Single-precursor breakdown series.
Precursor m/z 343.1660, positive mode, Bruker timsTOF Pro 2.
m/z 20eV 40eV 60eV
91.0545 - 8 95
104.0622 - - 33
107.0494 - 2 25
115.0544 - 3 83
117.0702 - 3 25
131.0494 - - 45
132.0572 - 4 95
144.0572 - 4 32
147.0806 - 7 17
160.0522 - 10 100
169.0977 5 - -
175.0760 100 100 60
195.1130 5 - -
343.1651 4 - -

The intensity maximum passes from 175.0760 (C11H11O2+) at low energy to 160.0522 (C10H8O2+) at high energy.
{"adduct": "[M+H]+", "formula": "C19H22N2O4", "smiles": "COc1cccc2cc(C(C)NC(=O)C3CC(=O)N(C4CC4)C3)oc12"}
